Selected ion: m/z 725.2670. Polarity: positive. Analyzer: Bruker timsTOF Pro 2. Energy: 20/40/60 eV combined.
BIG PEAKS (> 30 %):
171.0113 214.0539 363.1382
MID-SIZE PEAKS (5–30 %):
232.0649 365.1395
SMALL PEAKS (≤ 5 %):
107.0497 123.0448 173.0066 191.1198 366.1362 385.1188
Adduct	[2M+H]+
Formula	C18H22N2O4S
Groups	amide; methoxy; sulfonamide; benzene ring
Smiles	O(C)c1ccc(S(=O)(=O)N(C)CC(=O)Nc2c(C)cccc2C)cc1
